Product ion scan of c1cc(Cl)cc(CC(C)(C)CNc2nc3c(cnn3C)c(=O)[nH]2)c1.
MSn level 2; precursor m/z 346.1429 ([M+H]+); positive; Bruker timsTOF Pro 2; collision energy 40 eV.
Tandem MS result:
<pre>
166.0728 <100> <C6H8N5O+>
165.0650 <70> <C6H7N5O+>
346.1439 <36> <C17H21ClN5O+>
125.0159 <28> <C7H6Cl+>
124.0512 <28>
149.0465 <18> <C6H5N4O+>
139.0315 <12>
123.0672 <11> <C5H7N4+>
164.0574 <6> <C6H6N5O+>
205.1092 <6> <C10H13N4O+>
220.1202 <4> <C10H14N5O+>
103.0550 <3>
122.0592 <3>
</pre>
